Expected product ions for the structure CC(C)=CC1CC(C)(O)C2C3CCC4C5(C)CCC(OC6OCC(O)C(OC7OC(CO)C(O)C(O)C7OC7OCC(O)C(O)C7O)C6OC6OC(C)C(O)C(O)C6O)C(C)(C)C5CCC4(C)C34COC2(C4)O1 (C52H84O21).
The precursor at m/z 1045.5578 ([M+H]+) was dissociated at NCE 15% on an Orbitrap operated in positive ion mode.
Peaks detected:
peak_mz | 85.0283 | 97.0283 | 111.0439 | 115.0388 | 123.1167 | 129.0544 | 147.0652 | 225.0759 | 243.0863 | 259.0807 | 261.0969 | 265.0916 | 273.0970 | 279.1076 | 295.1024 | 309.1184 | 391.2839 | 437.3409 | 455.3513 | 565.3876
Rel. Int. | 7 | 7 | 15 | 10 | 22 | 12 | 9 | 10 | 12 | 5 | 5 | 5 | 5 | 50 | 6 | 13 | 10 | 14 | 100 | 9
